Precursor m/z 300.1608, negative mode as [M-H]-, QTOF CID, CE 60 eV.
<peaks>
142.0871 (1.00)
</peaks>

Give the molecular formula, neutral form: C18H23NO3. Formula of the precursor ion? C18H22NO3-. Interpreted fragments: 142.0871 C7H12NO2-. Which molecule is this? 1-[2-(2,3-dihydro-1H-inden-5-yl)acetyl]-3-methylpiperidine-3-carboxylic acid. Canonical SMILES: CC1(C(=O)O)CCCN(C(=O)Cc2ccc3c(c2)CCC3)C1.
